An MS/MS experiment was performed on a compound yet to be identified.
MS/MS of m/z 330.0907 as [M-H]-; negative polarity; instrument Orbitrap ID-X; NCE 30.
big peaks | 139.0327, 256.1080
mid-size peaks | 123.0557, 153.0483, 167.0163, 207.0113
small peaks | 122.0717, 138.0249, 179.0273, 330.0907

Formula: C16H17N3O3S
Smiles: c1(C)nc(C)cc(SCC(=O)Nc2cccc(C(=O)OC)c2)n1
